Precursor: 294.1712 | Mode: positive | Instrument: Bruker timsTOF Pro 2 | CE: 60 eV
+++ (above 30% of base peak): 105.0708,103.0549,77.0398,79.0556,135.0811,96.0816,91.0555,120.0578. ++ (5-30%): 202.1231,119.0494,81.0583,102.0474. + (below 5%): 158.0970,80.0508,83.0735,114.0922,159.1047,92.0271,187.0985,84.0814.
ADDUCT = [M+H]+
NEUTRAL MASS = 293.1627
PRECURSOR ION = C16H24NO4+
FRAGMENTS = 135.0811 C9H11O+; 120.0578 C8H8O+; 105.0708 C8H9+; 103.0549 C8H7+; 96.0816 C6H10N+; 91.0555 C7H7+; 79.0556 C6H7+; 77.0398 C6H5+
DIAGNOSTIC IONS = 91.0555 = benzyl/tropylium; 77.0398 = phenyl
FORMULA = C16H23NO4
RDBE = 6
GROUPS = amide, alcohol, methoxy, benzene ring, pyrrolidine
SMILES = COc1cccc(C(C)C(=O)N2CCCC2(CO)CO)c1
NAME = 1-[2,2-bis(hydroxymethyl)pyrrolidin-1-yl]-2-(3-methoxyphenyl)propan-1-one
